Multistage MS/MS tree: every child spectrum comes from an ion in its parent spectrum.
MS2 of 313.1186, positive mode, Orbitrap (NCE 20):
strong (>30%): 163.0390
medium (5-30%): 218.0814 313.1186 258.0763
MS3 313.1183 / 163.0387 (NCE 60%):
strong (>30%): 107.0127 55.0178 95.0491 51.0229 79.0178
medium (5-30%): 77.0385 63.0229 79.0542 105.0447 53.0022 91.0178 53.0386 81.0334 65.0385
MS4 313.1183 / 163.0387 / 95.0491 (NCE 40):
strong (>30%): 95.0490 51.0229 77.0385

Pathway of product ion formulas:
C17H17N2O4+, minus C8H10N2O gives C9H7O3+, minus C3O2 gives C6H7O+
{"adduct": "[M+H]+", "formula": "C17H16N2O4", "smiles": "O=C(c1cccc2c1OCCO2)N1CC(Oc2ccncc2)C1"}
